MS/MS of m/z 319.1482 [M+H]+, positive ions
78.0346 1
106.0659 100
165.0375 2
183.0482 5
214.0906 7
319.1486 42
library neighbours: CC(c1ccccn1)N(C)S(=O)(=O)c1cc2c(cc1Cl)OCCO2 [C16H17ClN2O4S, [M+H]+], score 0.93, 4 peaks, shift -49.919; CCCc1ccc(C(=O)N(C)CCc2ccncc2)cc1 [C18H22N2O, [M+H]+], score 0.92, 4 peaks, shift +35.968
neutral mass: 318.1402
formula: C17H22N2O2S
smiles: CC(C)c1ccccc1S(=O)(=O)N(C)C(C)c1ccccn1
instrument: Bruker timsTOF Pro 2
collision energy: 20 eV
ccs: 171.3
